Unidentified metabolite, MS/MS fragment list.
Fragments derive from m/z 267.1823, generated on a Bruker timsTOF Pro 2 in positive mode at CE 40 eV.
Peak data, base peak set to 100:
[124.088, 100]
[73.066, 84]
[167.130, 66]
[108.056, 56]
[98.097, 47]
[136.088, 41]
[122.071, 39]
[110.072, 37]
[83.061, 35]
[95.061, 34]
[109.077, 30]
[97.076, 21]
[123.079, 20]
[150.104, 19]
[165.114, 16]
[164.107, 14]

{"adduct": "[M+H]+", "neutral_mass": "266.1743", "precursor_ion": "C13H23N4O2+", "formula": "C13H22N4O2", "rdbe": "5", "groups": "amide, methoxy, piperazine, pyrazole", "smiles": "C1CN(c2cnn(C)c2)CCN1C(=O)C(CC)OC", "name": "2-methoxy-1-[4-(1-methyl-1H-pyrazol-4-yl)piperazin-1-yl]butan-1-one"}
